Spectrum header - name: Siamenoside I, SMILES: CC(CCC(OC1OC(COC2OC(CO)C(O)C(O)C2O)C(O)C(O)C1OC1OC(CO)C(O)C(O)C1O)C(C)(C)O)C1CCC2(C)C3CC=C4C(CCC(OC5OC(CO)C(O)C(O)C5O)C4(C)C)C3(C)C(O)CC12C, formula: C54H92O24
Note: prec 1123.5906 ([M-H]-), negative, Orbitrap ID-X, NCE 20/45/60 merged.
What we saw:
MZ = [71.014,89.024,101.024]
RelativeIntensity = [100.0,59.6,72.0]
